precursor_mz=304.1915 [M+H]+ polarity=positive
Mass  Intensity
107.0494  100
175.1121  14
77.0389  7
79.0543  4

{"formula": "C18H25NO3", "smiles": "O=C(O)C1CCCCN1Cc1cccc(OC2CCCC2)c1", "instrument": "Bruker timsTOF Pro 2", "collision_energy": "40 eV", "ccs": "179.2"}
